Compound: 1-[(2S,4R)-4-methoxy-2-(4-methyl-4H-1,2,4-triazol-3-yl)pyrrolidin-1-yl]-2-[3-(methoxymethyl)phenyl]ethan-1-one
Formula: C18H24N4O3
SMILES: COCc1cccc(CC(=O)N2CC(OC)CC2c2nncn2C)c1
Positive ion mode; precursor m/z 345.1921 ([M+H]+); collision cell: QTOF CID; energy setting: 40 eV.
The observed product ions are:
68.0507 8 C4H6N+
79.0564 5 C6H7+
84.0568 73 C3H6N3+
98.0608 6 C5H8NO+
100.0768 65 C5H10NO+
105.0710 49 C8H9+
129.0715 8
131.0503 29 C9H7O+
135.0809 7 C9H11O+
153.0705 6
170.0977 100 C12H12N+
172.1134 5 C12H14N+
186.1060 5
198.0920 8 C13H12NO+
198.0991 3
313.1689 8 C17H21N4O2+
